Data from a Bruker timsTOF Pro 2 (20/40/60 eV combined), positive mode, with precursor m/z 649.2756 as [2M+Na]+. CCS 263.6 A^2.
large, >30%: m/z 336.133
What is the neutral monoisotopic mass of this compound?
313.1426
Which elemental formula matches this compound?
C17H19N3O3
Exercise: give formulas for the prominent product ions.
336.133 C17H19N3NaO3+
